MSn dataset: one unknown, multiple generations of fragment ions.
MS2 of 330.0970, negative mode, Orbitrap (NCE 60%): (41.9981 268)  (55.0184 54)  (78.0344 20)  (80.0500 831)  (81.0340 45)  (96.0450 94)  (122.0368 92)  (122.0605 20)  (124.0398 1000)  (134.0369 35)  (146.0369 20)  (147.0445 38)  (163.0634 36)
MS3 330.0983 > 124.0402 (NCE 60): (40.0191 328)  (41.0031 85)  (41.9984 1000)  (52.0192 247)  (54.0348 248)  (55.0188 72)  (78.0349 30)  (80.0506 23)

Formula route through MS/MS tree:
C17H16NO6- -(C11H10O4)-> C6H6NO2-
{"adduct": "[M-H]-", "formula": "C17H17NO6", "smiles": "c12c(cccc1OC)CC(NC(=O)c1cc(C)c(C(=O)O)o1)CO2"}
